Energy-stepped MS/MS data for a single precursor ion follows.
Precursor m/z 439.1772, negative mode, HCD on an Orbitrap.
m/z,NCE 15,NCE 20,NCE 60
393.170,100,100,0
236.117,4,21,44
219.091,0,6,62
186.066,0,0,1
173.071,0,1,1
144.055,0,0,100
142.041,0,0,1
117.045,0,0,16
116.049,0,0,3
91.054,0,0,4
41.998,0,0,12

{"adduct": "[M+HCOO]-", "formula": "C25H22N4O", "smiles": "O=C(Cn1ccc2ccccc21)NC(Cc1ccccc1)c1nc2ccccc2[nH]1"}
